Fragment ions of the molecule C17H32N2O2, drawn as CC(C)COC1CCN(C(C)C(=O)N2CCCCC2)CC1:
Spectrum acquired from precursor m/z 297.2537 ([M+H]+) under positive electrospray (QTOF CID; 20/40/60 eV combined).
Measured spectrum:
```
81.0701;0.027,
82.0655;0.023,
84.0811;0.033,
110.0970;0.122,
112.1128;0.068,
128.1078;0.458,
184.1702;1.000,
297.2541;0.640
```
Ion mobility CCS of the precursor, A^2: 179.6
